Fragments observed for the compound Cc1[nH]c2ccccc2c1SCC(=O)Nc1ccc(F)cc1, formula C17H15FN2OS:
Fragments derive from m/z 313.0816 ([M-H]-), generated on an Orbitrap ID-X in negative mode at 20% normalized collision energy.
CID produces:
strong (>30%): 130.0655 161.0297 279.0930 313.0808
medium (5-30%): 142.0655 160.0219 176.0531 182.0073 184.0229
weak (<5%): 110.0408 152.0509
